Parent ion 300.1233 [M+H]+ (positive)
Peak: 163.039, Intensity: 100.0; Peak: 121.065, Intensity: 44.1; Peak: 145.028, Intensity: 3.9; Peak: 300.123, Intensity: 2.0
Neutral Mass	299.1158
Candidate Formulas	C17H17NO4 (+0.9 ppm), C15H19F2NOS (+1.6 ppm), C11H23Cl2N3O2 (-2.4 ppm); 14 CHNOPSFCl formulas within 5 ppm
Formula	C17H17NO4
Precursor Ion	C17H18NO4+
Fragments	163.039 C9H7O3+, 145.028 C9H5O2+, 121.065 C8H9O+
Class	Phenylpropanoids and polyketides / Cinnamic acids and derivatives
Groups	amide, phenol, benzene ring
Smiles	O=C(C=Cc1ccc(O)c(O)c1)NCCc1ccc(O)cc1
Name	n-trans-caffeoyltyramine
Reported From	Lycium chinense, Limoniastrum guyonianum and 4 more
Instrument	Orbitrap ID-X
Collision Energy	30% (normalized)
